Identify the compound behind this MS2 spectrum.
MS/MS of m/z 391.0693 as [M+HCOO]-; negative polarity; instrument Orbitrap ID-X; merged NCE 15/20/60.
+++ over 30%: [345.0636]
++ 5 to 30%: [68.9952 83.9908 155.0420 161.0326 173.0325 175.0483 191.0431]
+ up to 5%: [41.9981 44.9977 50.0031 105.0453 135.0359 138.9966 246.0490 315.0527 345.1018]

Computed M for [M+HCOO]-: 391.0693 - 44.9982 = 346.0711
Accurate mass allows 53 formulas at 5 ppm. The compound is C13H13F3N4O2S (-0.1 ppm, 8 rings plus double bonds).
MS2 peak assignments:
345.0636 C13H12F3N4O2S-, loss of formic acid from the adduct (CH2O2)
175.0483 C7H6F3N2-, loss of C7H8N2O4S
173.0325 C7H4F3N2-, loss of C7H10N2O4S
161.0326 C6H4F3N2-, loss of C8H10N2O4S
155.0420 C7H5F2N2-, loss of C7H9FN2O4S
83.9908 C3H2NS-, loss of C11H12F3N3O4
68.9952 CF3-, loss of C13H14N4O4S
50.0031 C3N-, loss of C11H14F3N3O4S
Annotated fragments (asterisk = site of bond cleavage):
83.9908 *c1nccs1
68.9952 *C(F)(F)F
Candidate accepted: O=C(Cn1nc(C(F)(F)F)c2c1CCOC2)NCc1nccs1, C13H13F3N4O2S.
